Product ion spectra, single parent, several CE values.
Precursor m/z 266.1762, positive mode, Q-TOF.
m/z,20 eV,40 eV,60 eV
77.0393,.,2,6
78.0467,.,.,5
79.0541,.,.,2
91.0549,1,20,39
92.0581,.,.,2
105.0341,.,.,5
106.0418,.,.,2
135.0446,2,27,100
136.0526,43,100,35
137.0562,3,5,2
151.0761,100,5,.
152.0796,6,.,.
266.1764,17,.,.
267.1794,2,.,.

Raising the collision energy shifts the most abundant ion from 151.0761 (C9H11O2+) to 135.0446 (C8H7O2+).
ADDUCT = [M+H]+
FORMULA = C15H23NO3
SMILES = COc1cccc(CNC2CCC(O)CC2)c1OC
